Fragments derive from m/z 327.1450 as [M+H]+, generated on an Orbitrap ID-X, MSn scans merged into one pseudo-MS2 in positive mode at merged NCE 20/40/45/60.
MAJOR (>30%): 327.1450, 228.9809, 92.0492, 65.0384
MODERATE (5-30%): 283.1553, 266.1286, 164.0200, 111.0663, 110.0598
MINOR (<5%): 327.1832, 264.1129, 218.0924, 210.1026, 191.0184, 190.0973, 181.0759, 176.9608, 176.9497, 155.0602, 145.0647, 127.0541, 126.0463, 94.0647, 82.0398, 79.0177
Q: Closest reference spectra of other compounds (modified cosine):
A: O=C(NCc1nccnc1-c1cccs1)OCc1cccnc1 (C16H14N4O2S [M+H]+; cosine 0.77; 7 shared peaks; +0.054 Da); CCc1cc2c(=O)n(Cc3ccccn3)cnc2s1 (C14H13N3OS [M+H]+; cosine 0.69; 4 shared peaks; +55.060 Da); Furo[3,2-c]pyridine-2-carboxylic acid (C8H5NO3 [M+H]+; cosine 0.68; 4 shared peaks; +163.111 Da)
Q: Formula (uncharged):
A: C17H18N4O3
Q: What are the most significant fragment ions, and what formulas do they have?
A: 283.1553 C16H19N4O+; 110.0598 C6H8NO+; 92.0492 C6H6N+
Q: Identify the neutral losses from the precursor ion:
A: CO2 (carbon dioxide) to 283.1553
Q: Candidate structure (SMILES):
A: O=C(NCc1ccnc(N2CCCC2=O)c1)OCc1cccnc1
